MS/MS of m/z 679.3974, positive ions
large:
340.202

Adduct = [2M+H]+
Formula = C20H25N3O2
Instrument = Bruker timsTOF Pro 2
Collision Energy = 20 eV
Ccs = 256.0
